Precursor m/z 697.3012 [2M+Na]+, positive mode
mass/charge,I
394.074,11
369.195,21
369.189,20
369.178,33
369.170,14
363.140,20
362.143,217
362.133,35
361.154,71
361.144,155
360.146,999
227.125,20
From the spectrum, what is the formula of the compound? C17H24ClN3O2. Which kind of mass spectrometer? Bruker timsTOF Pro 2. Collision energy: 20/40/60 eV combined. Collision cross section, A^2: 265.1.
